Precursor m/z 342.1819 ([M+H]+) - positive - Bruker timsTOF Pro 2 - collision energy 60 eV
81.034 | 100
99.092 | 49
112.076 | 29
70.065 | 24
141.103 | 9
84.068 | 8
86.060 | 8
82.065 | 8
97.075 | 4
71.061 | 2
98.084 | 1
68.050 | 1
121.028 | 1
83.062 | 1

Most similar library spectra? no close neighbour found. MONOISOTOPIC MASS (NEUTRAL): 341.1739. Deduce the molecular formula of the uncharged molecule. C19H23N3O3. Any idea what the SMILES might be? CC(=O)N1CCN(CC(=O)N(Cc2ccco2)c2ccccc2)CC1.
